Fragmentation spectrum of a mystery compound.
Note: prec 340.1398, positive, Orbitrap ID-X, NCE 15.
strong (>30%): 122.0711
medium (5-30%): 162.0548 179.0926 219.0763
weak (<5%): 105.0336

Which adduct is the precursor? [M+H]+. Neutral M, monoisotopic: 339.1331. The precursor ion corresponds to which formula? C17H18N5O3+. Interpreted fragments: 179.0926 C8H11N4O+, 162.0548 C9H8NO2+, 122.0711 C6H8N3+. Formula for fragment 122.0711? C6H8N3+. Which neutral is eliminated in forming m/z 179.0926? C9H7NO2. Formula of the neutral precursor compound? C17H17N5O3. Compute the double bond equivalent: 12. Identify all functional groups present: amide, benzene ring. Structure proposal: Cn1cccc1-c1noc(CNC(=O)CNC(=O)c2ccccc2)n1.
